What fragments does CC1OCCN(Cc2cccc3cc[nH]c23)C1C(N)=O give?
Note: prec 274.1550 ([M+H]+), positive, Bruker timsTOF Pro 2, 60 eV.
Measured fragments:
77.039/33
102.047/5
103.054/41
128.051/8
130.066/100
